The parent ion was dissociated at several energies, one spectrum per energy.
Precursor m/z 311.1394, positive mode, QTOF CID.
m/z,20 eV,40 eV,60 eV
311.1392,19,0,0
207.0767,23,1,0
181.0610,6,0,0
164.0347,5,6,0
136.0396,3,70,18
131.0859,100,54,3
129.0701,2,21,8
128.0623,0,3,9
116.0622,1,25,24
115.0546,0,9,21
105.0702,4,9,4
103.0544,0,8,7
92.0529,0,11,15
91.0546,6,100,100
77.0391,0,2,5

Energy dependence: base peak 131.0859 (C10H11+) at low CE -> 91.0546 (C7H7+) at high CE.
Adduct: [M+H]+. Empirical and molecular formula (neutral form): C18H18N2O3. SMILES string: COC(=O)c1cccc(C(=O)NC2CCC2c2ccccc2)n1.
